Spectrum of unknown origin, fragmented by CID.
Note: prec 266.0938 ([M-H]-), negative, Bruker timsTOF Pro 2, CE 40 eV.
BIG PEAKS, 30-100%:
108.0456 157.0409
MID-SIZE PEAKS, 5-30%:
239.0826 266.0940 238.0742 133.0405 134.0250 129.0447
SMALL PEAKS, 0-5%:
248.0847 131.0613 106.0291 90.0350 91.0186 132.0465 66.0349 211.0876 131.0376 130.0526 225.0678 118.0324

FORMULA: C15H13N3O2
GROUPS: amide; nitrile; benzene ring; pyridine
SMILES: Cc1ccc(C(=O)Nc2ccc(CC#N)cc2)c(=O)[nH]1
